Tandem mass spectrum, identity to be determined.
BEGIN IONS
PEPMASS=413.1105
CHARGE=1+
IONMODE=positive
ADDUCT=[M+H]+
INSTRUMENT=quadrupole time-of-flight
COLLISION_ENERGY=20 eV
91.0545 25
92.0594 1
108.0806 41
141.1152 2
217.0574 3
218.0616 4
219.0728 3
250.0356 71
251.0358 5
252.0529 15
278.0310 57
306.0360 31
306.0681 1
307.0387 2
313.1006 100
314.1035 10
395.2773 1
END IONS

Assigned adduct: [M+H]+. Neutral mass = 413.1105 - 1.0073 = 412.1032 Da.
Accurate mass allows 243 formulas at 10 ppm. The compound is C20H20N4O2S2 (+1.1 ppm, 13 rings plus double bonds).
Interpreting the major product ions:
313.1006 C17H17N2O2S+, loss of C3H4N2S
306.0360 C13H12N3O2S2+, loss of C7H9N
108.0806 C7H10N+, loss of C13H11N3O2S2
91.0545 C7H7+, loss of C13H14N4O2S2; benzyl/tropylium
Annotation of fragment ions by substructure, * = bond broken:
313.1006 *C(=O)Nc1sc2c(c1C(=O)NCc1ccccc1)CCCC2
306.0360 *C(=O)c1c(NC(=O)c2snnc2C)sc2c1CCCC2
108.0806 *NCc1ccccc1
91.0545 *Cc1ccccc1
ID: Cc1nnsc1C(=O)Nc1sc2c(c1C(=O)NCc1ccccc1)CCCC2  FORMULA: C20H20N4O2S2
